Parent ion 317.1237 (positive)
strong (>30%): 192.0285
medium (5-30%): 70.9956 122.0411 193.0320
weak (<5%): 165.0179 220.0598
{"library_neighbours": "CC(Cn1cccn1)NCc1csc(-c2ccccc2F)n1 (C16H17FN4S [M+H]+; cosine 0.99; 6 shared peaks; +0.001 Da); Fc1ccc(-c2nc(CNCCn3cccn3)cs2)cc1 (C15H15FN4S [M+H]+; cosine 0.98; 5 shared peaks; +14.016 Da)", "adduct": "[M+H]+", "neutral_mass": "316.1158", "formula": "C16H17FN4S", "smiles": "CC(Cn1cccn1)NCc1csc(-c2ccc(F)cc2)n1", "instrument": "Bruker timsTOF Pro 2", "collision_energy": "40 eV", "ccs": "174.9"}
